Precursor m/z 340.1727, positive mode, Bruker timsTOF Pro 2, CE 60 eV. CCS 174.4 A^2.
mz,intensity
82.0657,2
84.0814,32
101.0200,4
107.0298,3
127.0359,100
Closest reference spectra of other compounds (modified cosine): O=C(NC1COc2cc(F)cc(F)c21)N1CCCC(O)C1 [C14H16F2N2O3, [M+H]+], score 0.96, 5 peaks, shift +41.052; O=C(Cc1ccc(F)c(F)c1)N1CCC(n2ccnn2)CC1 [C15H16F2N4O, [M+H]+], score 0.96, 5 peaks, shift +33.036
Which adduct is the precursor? [M+H]+
Calc. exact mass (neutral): 339.1646
Formula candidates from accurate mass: C18H23F2NO3 (+2.4 ppm), C9H25N9OS2 (+9.1 ppm), C13H22ClN9 (-9.6 ppm); 34 CHNOPSFCl formulas within 10 ppm
What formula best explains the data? C18H23F2NO3
Ion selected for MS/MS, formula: C18H24F2NO3+
Assigned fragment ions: 127.0359 C7H5F2+, 84.0814 C5H10N+
Connectivity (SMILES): O=C(Cc1ccc(F)c(F)c1)N1CCC(OCC2CCOC2)CC1
Q: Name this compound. 2-(3,4-difluorophenyl)-1-{4-[(oxolan-3-yl)methoxy]piperidin-1-yl}ethan-1-one
